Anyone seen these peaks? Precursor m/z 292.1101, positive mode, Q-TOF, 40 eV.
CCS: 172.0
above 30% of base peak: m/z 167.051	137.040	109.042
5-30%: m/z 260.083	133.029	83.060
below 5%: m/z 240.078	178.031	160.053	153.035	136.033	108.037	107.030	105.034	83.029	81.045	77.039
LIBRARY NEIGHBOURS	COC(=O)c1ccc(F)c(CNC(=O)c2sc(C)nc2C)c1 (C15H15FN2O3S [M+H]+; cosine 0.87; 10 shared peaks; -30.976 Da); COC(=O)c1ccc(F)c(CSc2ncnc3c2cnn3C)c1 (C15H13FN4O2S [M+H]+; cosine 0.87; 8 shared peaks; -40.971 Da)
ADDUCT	[M+H]+
FORMULA	C14H14FN3O3
SMILES	COC(=O)c1ccc(F)c(CNC(=O)c2ccnn2C)c1
